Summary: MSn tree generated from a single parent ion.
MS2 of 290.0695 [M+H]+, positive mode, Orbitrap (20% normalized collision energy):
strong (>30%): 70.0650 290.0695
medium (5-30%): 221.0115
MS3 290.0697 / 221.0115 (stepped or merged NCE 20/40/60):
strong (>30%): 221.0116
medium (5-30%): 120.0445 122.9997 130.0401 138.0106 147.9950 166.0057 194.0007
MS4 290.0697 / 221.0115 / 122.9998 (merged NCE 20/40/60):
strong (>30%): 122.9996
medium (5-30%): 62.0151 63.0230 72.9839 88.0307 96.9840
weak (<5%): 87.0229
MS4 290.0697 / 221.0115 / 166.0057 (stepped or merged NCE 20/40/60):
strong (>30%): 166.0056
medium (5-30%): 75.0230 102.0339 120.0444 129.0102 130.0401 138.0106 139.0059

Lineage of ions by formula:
C14H13ClN3O2+, minus C4H7N gives C10H6ClN2O2+, minus C2HNO gives C8H5ClNO+
1. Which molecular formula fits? C14H12ClN3O2
2. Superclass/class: Organoheterocyclic compounds > Benzofurans
3. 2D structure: O=c1nc(C2CCCN2)[nH]c2c1oc1ccc(Cl)cc12
